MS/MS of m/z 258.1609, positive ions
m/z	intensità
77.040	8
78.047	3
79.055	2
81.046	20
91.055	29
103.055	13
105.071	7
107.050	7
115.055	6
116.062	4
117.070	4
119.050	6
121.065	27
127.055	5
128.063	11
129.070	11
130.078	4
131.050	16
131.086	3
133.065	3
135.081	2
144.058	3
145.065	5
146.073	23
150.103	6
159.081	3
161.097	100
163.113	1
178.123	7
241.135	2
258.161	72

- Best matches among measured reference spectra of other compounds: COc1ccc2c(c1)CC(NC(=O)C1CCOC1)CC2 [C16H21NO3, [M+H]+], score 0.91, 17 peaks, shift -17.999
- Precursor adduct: [M+H]+
- What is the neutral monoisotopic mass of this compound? 257.1528
- Possible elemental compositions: C7H21ClFN7 (+2.0 ppm), C15H19N3O (+3.2 ppm), C13H24NO2P (-3.3 ppm), C12H23N3OS (-10.0 ppm); 9 CHNOPSFCl formulas within 10 ppm
- Formula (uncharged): C15H19N3O
- What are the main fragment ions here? 161.097 C11H13O+; 131.050 C9H7O+; 129.070 C10H9+; 128.063 C10H8+; 121.065 C8H9O+; 103.055 C8H7+; 91.055 C7H7+; 81.046 C4H5N2+
- Informative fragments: 91.055 = benzyl/tropylium, 77.040 = phenyl
- Structure, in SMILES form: COc1ccc(C2CCCN2Cc2cc[nH]n2)cc1
- Instrument: Bruker timsTOF Pro 2
- CE: stepped 20/40/60 eV
- CCS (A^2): 160.0
